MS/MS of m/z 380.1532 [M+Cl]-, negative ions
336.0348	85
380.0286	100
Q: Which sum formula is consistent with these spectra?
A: C22H23N3O
Q: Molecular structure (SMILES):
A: Cc1ccccc1Cn1cc(-c2ccncc2)cc1C(=O)NCC1CC1
Q: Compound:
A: N-(CYCLOPROPYLMETHYL)-1-[(2-METHYLPHENYL)METHYL]-4-(PYRIDIN-4-YL)-1H-PYRROLE-2-CARBOXAMIDE
Q: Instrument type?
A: Orbitrap ID-X
Q: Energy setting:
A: NCE 15
